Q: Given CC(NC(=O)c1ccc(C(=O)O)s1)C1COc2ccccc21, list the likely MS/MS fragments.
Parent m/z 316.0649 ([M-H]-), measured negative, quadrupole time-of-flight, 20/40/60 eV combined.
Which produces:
Peak: 121.064 / 6 "C8H9O-"; Peak: 126.001 / 11 "C5H4NOS-"; Peak: 214.090 / 4; Peak: 272.075 / 100 "C15H14NO2S-"
